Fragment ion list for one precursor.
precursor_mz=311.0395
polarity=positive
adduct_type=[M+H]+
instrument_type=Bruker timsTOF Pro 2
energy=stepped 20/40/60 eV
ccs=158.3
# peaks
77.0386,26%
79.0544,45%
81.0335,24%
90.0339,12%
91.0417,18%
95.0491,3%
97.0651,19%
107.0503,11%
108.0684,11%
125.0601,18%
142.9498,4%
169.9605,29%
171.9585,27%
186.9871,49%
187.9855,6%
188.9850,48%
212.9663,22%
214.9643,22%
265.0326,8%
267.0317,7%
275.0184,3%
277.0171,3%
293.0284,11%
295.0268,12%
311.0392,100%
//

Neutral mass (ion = [M+H]+): 311.0395 - 1.0073 = 310.0322 Da.
The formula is C13H15BrN2O2 (+1.7 ppm, RDBE 7).
The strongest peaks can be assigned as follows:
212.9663 C7H6BrN2O+, loss of C6H10O
186.9871 C6H8BrN2+, loss of C7H8O2
169.9605 C6H5BrN+, loss of C7H11NO2
97.0651 C6H9O+, loss of C7H7BrN2O
81.0335 C5H5O+, loss of C8H11BrN2O
79.0544 C6H7+, loss of C7H9BrN2O2
77.0386 C6H5+, loss of C7H11BrN2O2
Which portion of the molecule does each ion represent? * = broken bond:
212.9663 *C(=O)Nc1ncc(Br)cc1C
186.9871 *Nc1ncc(Br)cc1C
169.9605 *c1ncc(Br)cc1C
97.0651 *C1CC2CCC1O2
Best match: Cc1cc(Br)cnc1NC(=O)C1CC2CCC1O2 [C13H15BrN2O2]
Closely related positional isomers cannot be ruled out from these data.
